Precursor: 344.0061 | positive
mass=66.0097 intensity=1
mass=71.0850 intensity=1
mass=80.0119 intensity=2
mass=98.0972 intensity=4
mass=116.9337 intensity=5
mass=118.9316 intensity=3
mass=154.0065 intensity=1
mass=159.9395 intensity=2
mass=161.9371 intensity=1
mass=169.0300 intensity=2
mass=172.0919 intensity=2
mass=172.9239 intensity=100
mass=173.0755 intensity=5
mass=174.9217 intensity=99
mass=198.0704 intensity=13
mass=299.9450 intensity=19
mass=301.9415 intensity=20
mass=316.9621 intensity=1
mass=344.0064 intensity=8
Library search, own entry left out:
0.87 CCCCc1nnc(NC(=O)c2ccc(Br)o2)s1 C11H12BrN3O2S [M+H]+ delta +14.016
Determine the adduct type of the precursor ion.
[M+H]+
Mass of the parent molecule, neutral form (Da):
342.9990
MolecularFormula:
C12H14BrN3O2S
Which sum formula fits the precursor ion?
C12H15BrN3O2S+
Functional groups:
amide; furan; aryl bromide
Molecular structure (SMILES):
Brc1ccc(C(=O)Nc2nnc(C(CC)CC)s2)o1
Instrument:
Bruker timsTOF Pro 2
CE:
40 eV
Collision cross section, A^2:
171.8
